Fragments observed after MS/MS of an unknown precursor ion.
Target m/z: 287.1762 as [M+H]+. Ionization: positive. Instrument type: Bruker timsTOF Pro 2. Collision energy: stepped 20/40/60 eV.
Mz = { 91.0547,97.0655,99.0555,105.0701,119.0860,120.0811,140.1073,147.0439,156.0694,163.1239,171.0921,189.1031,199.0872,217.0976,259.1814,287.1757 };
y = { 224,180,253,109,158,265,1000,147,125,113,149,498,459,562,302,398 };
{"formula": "C17H22N2O2", "groups": "amide; lactam; benzene ring; piperazine", "name": "4-[2-(1-methylcyclopropyl)acetyl]-3-(3-methylphenyl)piperazin-2-one", "smiles": "Cc1cccc(C2C(=O)NCCN2C(=O)CC2(C)CC2)c1"}
